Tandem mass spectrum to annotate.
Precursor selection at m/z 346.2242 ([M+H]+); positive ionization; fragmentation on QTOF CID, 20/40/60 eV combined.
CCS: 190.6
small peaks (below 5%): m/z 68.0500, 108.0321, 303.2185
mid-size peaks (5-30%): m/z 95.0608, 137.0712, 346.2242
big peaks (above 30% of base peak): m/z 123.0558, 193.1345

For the [M+H]+ case the neutral comes to 346.2242 - 1.0073 = 345.2169 Da.
Formula: C18H27N5O2, +1.3 ppm, RDBE 8 (one of 19 candidates at 10 ppm).
Taking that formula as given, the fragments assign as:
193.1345 C11H17N2O+, loss of C7H11N3O
137.0712 C7H9N2O+, loss of C11H19N3O
123.0558 C6H7N2O+, loss of C12H21N3O
95.0608 C5H7N2+, loss of C13H21N3O2
Structural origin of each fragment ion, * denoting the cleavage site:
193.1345 *C(=O)c1cnn(C(CC)CC)c1CC
137.0712 *Cc1cc2n(n1)CCCO2
123.0558 *c1cc2n(n1)CCCO2
95.0608 *c1cnn(*)c1CC
Verdict: CCc1c(C(=O)NCc2cc3n(n2)CCCO3)cnn1C(CC)CC (formula C18H27N5O2).
